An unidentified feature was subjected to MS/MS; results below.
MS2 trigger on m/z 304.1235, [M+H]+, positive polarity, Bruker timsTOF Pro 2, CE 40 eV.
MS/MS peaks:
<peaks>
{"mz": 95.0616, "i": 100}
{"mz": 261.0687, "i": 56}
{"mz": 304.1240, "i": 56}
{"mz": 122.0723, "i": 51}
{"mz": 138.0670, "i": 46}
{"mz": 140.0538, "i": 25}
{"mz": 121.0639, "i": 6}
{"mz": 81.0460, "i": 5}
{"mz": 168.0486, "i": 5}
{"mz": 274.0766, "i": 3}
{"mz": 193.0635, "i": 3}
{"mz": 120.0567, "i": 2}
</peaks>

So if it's [M+H]+, the molecule itself is 304.1235 - 1.0073 = 303.1162 Da.
34 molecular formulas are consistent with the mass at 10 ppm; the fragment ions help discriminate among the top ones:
C11H18FN5O2S -1.0 ppm, 100%
C9H12F3N9 -1.8 ppm, 100%
C14H17N5OS +2.8 ppm, 100%
C10H17N5O6 -5.5 ppm, 99%
C14H17N5OS and C9H12F3N9 tie on the fragments. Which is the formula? C14H17N5OS (+2.8 ppm, RDBE 9).
So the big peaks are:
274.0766 C12H12N5OS+, loss of C2H6
261.0687 C11H11N5OS+, loss of C3H7
140.0538 C7H10NS+, loss of C7H8N4O
95.0616 C5H7N2+, loss of C9H11N3OS
81.0460 C4H5N2+, loss of C10H13N3OS
Each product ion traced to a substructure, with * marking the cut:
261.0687 *Cc1ncc(-c2nc(Cc3cncn3C)no2)s1
140.0538 *c1cnc(CC(C)C)s1
95.0616 *Cc1cncn1C
81.0460 *c1cncn1C
Top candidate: 3-[(1-methyl-1H-imidazol-5-yl)methyl]-5-[2-(2-methylpropyl)-1,3-thiazol-5-yl]-1,2,4-oxadiazole, C14H17N5OS, SMILES CC(C)Cc1ncc(-c2nc(Cc3cncn3C)no2)s1
